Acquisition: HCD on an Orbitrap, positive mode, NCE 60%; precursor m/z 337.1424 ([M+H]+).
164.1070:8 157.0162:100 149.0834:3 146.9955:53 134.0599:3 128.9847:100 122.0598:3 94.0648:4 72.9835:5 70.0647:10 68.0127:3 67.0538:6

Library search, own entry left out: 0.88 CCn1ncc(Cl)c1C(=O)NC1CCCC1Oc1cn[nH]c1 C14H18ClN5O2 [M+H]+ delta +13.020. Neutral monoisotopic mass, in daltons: 336.1353. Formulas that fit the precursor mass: C16H21ClN4O2 (-0.5 ppm), C22H21FS (+1.0 ppm), C13H21F5O4 (-2.6 ppm), C14H25FN2O2S2 (+2.9 ppm), C15H25ClO6 (+3.4 ppm); 31 CHNOPSFCl formulas within 5 ppm. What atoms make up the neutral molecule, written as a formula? C16H21ClN4O2. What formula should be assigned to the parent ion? C16H22ClN4O2+. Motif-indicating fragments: 70.0647 = pyrrolinium (proline/pyrrolidine immonium). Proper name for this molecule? 5-[1-(4-CHLORO-1-ETHYL-1H-PYRAZOLE-5-CARBONYL)PYRROLIDIN-2-YL]-3-(PROPAN-2-YL)-1,2-OXAZOLE. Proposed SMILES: CC(C)c1cc(C2CCCN2C(=O)c2c(Cl)cnn2CC)on1.
